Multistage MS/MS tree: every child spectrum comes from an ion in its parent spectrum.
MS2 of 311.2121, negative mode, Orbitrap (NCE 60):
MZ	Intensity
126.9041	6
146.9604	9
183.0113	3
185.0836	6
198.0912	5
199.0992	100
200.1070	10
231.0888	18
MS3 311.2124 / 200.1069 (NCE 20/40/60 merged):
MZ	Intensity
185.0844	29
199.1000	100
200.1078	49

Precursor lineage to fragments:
C20H27N2O-, minus C7H13N gives C13H14NO-
{"adduct": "[M-H]-", "formula": "C20H28N2O", "smiles": "CCc1ccc2[nH]c(C)c(CN3CCCCC3CC)c(=O)c2c1"}
